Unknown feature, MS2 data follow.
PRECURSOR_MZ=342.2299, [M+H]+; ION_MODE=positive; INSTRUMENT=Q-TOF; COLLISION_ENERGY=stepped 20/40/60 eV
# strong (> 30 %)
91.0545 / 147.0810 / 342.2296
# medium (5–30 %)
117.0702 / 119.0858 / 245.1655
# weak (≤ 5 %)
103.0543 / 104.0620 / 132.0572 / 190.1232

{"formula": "C19H27N5O", "smiles": "CCc1nc(CN2CCN(C(=O)c3ccc(C(C)C)cc3)CC2)n[nH]1", "name": "1-[(5-ethyl-1H-1,2,4-triazol-3-yl)methyl]-4-[4-(propan-2-yl)benzoyl]piperazine"}
